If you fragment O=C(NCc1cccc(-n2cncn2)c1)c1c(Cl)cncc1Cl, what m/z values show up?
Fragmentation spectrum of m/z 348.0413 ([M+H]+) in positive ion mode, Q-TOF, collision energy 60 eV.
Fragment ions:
173.9516 (33), 159.0791 (24), 158.0721 (45), 147.9719 (12), 146.0716 (7), 145.9566 (33), 131.0610 (100), 118.9455 (11), 111.9954 (18), 109.9798 (17), 104.0502 (75), 103.0548 (14), 102.0464 (5), 89.0394 (45), 78.0345 (6), 77.0394 (76)
CCS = 181.1
